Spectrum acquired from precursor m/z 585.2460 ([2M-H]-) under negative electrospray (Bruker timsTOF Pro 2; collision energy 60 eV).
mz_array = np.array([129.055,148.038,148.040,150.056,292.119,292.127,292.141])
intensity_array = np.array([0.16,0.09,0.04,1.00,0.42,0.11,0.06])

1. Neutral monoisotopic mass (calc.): 293.1263
2. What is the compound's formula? C15H19NO5
3. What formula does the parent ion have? C30H37N2O10-
4. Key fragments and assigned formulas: 292.119 C15H18NO5-, 150.056 C8H8NO2-, 148.040 C8H6NO2-, 129.055 C6H9O3-
5. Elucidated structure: COc1ccccc1C(=O)NCC1(C(=O)O)CCOCC1
6. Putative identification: 4-{[(2-methoxyphenyl)formamido]methyl}oxane-4-carboxylic acid
